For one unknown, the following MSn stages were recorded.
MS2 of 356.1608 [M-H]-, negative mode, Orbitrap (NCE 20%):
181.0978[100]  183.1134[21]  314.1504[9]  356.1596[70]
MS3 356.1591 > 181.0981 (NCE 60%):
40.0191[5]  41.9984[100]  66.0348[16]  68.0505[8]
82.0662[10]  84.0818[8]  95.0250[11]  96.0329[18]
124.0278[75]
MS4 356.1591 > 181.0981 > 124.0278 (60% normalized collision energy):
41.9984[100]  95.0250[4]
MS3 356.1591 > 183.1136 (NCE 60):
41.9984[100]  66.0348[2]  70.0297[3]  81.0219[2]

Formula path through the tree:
C19H22N3O4- -(C10H9NO2)-> C9H13N2O2- -(C4H9)-> C5H4N2O2-
C19H22N3O4- -(C10H7NO2)-> C9H15N2O2-
Question: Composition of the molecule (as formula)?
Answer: C19H23N3O4
Question: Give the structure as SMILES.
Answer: CC(=O)N1c2ccccc2C2(O)CC3C(=O)NC(CC(C)C)C(=O)N3C12
Question: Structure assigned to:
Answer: Protubonine A
